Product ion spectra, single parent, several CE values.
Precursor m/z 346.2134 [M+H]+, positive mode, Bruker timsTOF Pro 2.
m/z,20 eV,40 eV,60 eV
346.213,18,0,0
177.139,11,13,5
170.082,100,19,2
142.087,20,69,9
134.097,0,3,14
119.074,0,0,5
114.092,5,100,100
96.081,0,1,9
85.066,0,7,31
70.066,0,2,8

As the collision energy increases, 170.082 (C8H12NO3+) gives way to 114.092 (C6H12NO+) as the dominant ion.
Elemental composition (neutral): C19H27N3O3. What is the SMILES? Cc1cccc(N2CCN(C(=O)CN3CCCCC(O)C3=O)CC2)c1. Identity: 3-hydroxy-1-{2-[4-(3-methylphenyl)piperazin-1-yl]-2-oxoethyl}azepan-2-one.
